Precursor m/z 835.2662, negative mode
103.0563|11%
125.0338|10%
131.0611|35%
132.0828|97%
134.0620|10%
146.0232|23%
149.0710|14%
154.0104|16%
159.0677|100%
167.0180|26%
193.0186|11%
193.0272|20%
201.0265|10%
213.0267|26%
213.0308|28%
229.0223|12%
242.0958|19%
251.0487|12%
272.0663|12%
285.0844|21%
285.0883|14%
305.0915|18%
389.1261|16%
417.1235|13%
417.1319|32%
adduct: [2M-H]-
formula: C19H17F3N6O2
smiles: Cc1ccc(-c2nnn(C(C)C(=O)NCC(=O)Nc3ccc(F)c(F)c3F)n2)cc1
instrument: Bruker timsTOF Pro 2
collision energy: 60 eV
ccs: 268.9
